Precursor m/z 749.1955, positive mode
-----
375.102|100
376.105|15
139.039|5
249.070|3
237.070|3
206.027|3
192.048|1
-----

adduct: [2M+H]+
formula: C18H18N2O5S
fragments: 139.039 C7H7O3+
groups: carboxylic acid; amide; lactam; thioether; benzene ring; furan
smiles: Cc1oc(CN(C)C(=O)c2ccc3c(c2)NC(=O)C(C)S3)cc1C(=O)O
instrument: Bruker timsTOF Pro 2
collision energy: 20 eV
ccs: 258.5
